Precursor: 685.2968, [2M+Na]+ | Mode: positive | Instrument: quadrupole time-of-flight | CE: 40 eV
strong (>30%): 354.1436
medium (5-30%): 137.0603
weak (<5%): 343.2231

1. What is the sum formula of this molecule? C17H21N3O4
2. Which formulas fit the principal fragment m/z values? 354.1436 C17H21N3NaO4+, 137.0603 C8H9O2+
3. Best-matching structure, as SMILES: c1(C)c(C)oc(C)c1C(=O)N1CCCCC1c1[nH]ncc1C(=O)O
